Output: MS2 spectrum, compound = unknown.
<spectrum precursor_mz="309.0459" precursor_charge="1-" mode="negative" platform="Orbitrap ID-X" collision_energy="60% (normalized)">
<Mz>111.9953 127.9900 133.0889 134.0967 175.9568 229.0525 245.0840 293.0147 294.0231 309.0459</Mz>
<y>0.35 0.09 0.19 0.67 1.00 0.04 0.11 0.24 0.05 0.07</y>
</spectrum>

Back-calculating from [M-H]-, 309.0459 + 1.0073 yields a neutral mass of 310.0532 Da.
Mass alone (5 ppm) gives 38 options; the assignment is C14H15ClN2O2S, error -3.5 ppm, RDBE 8.
Here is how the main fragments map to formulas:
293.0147 C13H10ClN2O2S-, loss of CH4
175.9568 C5H3ClNO2S-, loss of C9H11N
134.0967 C9H12N-, loss of C5H2ClNO2S
133.0889 C9H11N-, loss of C5H3ClNO2S
111.9953 C5H3ClN-, loss of C9H11NO2S
These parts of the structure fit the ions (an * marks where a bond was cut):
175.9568 *S(=O)(=O)c1ccc(Cl)nc1
134.0967 *Nc1ccc(C(C)C)cc1
133.0889 *Nc1ccc(C(C)C)cc1
111.9953 *c1ccc(Cl)nc1
Correct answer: CC(C)c1ccc(NS(=O)(=O)c2ccc(Cl)nc2)cc1 with formula C14H15ClN2O2S
